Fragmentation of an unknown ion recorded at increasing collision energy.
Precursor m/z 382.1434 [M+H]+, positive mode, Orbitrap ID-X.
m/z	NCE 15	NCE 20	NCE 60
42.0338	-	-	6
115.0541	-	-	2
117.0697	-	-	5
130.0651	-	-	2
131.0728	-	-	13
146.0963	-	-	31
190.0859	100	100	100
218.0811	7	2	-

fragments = 190.0859 C11H12NO2+; 146.0963 C10H12N+; 131.0728 C9H9N+
formula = C17H23N3O5S
smiles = c1ccc2c(c1)CCN(C(=O)OC)C2C(=O)N1CCN(S(C)(=O)=O)CC1
